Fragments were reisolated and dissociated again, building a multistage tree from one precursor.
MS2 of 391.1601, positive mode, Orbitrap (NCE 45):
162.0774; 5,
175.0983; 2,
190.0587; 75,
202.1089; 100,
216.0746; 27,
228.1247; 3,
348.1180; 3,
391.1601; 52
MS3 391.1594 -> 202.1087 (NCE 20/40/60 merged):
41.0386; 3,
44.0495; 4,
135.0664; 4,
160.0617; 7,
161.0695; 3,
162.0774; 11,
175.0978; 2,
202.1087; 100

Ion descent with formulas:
C17H18F3N8+ -(C7H6F3N3)-> C10H12N5+
{"adduct": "[M+H]+", "formula": "C17H17F3N8", "smiles": "FC(F)(F)c1ccnc(N2CCN(c3ncnc4c3ncn4C3CC3)CC2)n1", "name": "9-cyclopropyl-6-{4-[4-(trifluoromethyl)pyrimidin-2-yl]piperazin-1-yl}-9H-purine"}
